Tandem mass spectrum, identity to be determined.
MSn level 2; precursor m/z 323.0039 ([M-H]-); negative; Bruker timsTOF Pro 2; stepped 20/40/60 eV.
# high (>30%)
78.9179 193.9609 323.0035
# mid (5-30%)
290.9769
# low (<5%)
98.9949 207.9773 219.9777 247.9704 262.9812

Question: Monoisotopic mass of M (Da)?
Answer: 324.0110
Question: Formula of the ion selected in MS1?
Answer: C13H12BrN2O3-
Question: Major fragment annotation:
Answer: 290.9769 C12H8BrN2O2-; 207.9773 C9H7BrN-; 193.9609 C8H5BrN-; 78.9179 Br-
Question: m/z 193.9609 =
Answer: C8H5BrN-
Question: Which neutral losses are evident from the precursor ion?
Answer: CH4O (methanol) to 290.9769
Question: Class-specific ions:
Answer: 78.9179 = bromide
Question: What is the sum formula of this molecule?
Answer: C13H13BrN2O3
Question: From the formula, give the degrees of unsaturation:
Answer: 8
Question: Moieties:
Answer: ester; amide; methoxy; benzene ring; indole; aryl bromide
Question: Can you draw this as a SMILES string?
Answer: COC(=O)CNC(=O)Cc1c[nH]c2cc(Br)ccc12
